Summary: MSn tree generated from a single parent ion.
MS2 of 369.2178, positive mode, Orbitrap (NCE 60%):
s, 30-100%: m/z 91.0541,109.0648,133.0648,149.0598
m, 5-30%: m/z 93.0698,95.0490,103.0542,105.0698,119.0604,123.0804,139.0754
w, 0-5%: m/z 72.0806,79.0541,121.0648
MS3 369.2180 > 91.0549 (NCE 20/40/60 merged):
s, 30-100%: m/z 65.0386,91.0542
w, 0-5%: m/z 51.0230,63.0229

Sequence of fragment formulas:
C22H29N2O3+ -(C15H22N2O3)-> C7H7+
{"adduct": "[M+H]+", "formula": "C22H28N2O3", "smiles": "c1cc(OC)c(C)c(C(=O)NN(C(=O)c2cc(C)cc(C)c2)C(C)(C)C)c1", "name": "Methoxyfenozide"}
